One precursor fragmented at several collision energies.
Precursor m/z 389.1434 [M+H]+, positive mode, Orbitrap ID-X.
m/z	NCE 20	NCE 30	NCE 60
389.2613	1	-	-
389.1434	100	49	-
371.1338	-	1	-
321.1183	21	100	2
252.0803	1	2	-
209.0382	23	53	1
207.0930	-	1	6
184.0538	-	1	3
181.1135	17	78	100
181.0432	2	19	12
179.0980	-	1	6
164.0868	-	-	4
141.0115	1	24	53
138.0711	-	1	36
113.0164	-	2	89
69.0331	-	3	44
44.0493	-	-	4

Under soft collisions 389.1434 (C19H22FN4O2S+) leads; under hard collisions 181.1135 (C10H14FN2+) leads.
{"fragments": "321.1183 C15H18FN4OS+, 209.0382 C9H9N2O2S+, 181.1135 C10H14FN2+, 181.0432 C8H9N2OS+, 141.0115 C5H5N2OS+, 138.0711 C8H9FN+, 113.0164 C4H5N2S+, 69.0331 C4H5O+", "formula": "C19H21FN4O2S", "smiles": "O=C(Nc1nc(CC(=O)N2CCN(c3ccc(F)cc3)CC2)cs1)C1CC1"}
